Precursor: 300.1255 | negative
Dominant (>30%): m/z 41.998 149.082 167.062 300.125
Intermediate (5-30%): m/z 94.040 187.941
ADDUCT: [M-H]-
CANDIDATE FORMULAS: C12H22F3NO2S (+1.5 ppm), C10H19N7O2S (+2.3 ppm), C11H21F2NO6 (-3.0 ppm), C15H16FN5O (-3.7 ppm), C9H24ClN5O2S (-3.8 ppm); 16 CHNOPSFCl formulas within 5 ppm
FORMULA: C15H16FN5O
PRECURSOR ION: C15H15FN5O-
FRAGMENTS: 94.040 C4H4N3-, 41.998 CNO-
GROUPS: urea, benzene ring, aryl fluoride
SMILES: O=C(NCc1ccc(F)cc1)NC1CN(c2cnccn2)C1
INSTRUMENT: Orbitrap ID-X
COLLISION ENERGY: NCE 20
